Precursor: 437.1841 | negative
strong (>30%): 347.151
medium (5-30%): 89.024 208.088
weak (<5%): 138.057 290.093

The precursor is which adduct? [M+CH3COO]-. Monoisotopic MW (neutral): 378.1692. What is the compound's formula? C21H22N4O3. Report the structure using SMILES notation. CCOc1ccc2c(c1)C(NC(=O)c1cn(-c3cccc(C)c3)nn1)CCO2. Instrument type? Bruker timsTOF Pro 2. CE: 40 eV. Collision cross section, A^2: 210.7.
